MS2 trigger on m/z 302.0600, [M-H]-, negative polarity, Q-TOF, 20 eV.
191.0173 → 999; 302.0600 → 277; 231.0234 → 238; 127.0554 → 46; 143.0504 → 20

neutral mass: 303.0678
candidate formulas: C14H13N3O3S (-1.6 ppm), C14H16ClF2NS (+4.2 ppm), C9H16F3N3OS2 (-4.7 ppm), C11H15Cl2N5O (+6.3 ppm), C11H20ClF2NS2 (-6.9 ppm); 52 CHNOPSFCl formulas within 10 ppm
formula: C14H13N3O3S
groups: sulfonamide, benzene ring
smiles: c1cc2ccccc2cc1S(=O)(=O)Nc1noc(CC)n1
name: N-(5-ethyl-1,2,4-oxadiazol-3-yl)naphthalene-2-sulfonamide
